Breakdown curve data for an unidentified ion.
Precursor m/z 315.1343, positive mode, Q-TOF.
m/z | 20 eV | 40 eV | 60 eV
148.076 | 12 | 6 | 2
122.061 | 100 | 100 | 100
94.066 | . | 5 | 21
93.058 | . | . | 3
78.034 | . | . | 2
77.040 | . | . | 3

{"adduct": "[M+H]+", "fragments": "148.076 C9H10NO+; 122.061 C7H8NO+; 94.066 C6H8N+", "formula": "C17H18N2O4", "smiles": "n1(C)c(C)ccc1C(=O)N1CCOc2ccccc2C1C(=O)O", "name": "4-(1,5-dimethyl-1H-pyrrole-2-carbonyl)-2,3,4,5-tetrahydro-1,4-benzoxazepine-5-carboxylic acid"}
